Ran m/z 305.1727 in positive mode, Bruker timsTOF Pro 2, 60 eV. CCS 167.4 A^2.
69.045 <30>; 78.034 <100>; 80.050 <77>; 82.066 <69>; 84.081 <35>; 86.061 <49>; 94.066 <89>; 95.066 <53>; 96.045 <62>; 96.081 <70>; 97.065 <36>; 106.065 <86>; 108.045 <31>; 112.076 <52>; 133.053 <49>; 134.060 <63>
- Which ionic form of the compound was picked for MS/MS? [M+H]+
- Formula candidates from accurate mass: C14H20N6O2 (+2.1 ppm), C13H24F4O3 (-2.4 ppm), C12H25N4O3P (-3.3 ppm), C19H22F2O (+5.1 ppm); 23 CHNOPSFCl formulas within 10 ppm
- Which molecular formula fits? C14H20N6O2
- Structural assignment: n1(C)nnnc1CN1CC(OC)CC1COc1cccnc1
